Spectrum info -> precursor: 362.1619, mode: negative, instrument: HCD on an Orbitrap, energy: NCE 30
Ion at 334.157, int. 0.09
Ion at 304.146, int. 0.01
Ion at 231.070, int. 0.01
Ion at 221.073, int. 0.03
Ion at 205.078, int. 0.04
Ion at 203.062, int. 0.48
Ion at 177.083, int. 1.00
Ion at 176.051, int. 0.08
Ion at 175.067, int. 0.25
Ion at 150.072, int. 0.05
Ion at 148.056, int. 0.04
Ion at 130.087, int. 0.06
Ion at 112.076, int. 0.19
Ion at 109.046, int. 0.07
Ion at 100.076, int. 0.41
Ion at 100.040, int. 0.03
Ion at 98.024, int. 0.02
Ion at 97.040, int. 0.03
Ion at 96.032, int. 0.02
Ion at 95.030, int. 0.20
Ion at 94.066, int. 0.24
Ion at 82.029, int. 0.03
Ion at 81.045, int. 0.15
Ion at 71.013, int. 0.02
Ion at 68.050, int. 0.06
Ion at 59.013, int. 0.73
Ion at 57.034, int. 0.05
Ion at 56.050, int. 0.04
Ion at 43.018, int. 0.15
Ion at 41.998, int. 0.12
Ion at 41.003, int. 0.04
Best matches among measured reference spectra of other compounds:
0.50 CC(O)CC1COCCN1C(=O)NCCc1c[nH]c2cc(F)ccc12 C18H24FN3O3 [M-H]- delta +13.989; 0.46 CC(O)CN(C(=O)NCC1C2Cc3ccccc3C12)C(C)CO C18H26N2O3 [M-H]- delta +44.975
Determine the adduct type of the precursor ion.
[M-H]-
Which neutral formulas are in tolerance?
C15H21F4N5O (+2.6 ppm), C14H27Cl2N7 (-3.6 ppm), C17H22FN5O3 (-4.1 ppm), C13H26FN7S2 (+4.6 ppm), C9H24ClF2N9O2 (-4.9 ppm); 27 CHNOPSFCl formulas within 5 ppm
Formula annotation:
C17H22FN5O3
Peaks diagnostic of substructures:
41.998 = cyanate
Structure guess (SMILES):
N(C(=O)N1CC(C)OC(CO)C1)c1nnn(Cc2cccc(F)c2)c1C
